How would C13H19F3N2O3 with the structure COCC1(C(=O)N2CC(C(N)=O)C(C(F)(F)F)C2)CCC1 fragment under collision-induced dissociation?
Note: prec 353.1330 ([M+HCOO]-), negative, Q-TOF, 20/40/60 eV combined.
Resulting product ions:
M/Z,int (%)
92.0136,7
93.0176,4
112.0198,5
142.0866,58
142.0915,11
247.1097,64
267.1150,69
287.1217,100
